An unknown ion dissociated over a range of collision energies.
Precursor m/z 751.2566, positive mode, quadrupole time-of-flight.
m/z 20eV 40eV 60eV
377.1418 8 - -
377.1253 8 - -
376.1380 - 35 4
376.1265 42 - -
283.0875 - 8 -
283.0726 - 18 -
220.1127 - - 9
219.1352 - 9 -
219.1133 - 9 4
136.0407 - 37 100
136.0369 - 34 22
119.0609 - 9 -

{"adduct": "[2M+H]+", "fragments": "136.0407 C7H6NO2+", "formula": "C18H21N3O4S", "smiles": "COc1ncccc1C(=O)N1CCCC(S(=O)(=O)Nc2ccccc2)C1"}
